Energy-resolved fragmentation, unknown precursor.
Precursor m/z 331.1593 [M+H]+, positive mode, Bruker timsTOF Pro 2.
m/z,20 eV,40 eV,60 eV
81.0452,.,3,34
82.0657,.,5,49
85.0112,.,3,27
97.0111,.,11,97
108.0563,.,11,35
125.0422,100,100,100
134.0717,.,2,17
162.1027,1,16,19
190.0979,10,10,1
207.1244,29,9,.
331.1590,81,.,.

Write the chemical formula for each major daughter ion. 207.1244 C10H15N4O+, 190.0979 C10H12N3O+, 162.1027 C9H12N3+, 134.0717 C7H8N3+, 125.0422 C7H9S+, 108.0563 C5H6N3+, 85.0112 C4H5S+, 82.0657 C5H8N+
Neutral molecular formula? C17H22N4OS
Canonical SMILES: CC(C)(NC(=O)C1CCN(c2cnccn2)CC1)c1cccs1
